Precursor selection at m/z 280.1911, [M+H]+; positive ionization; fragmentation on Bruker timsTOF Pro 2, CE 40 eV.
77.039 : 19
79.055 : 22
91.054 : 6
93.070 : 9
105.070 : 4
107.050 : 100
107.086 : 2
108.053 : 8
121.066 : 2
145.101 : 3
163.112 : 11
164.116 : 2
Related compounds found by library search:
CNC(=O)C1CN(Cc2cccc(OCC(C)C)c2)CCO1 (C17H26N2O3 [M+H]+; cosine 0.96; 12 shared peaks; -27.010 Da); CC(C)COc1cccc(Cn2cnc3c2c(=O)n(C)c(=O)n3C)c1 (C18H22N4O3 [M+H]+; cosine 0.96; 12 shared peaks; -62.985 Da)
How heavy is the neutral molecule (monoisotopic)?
279.1834
Empirical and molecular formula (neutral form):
C16H25NO3
Which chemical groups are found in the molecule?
carboxylic acid, secondary amine, benzene ring
Top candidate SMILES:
CC(C)COc1cccc(CNC(C(=O)O)C(C)C)c1
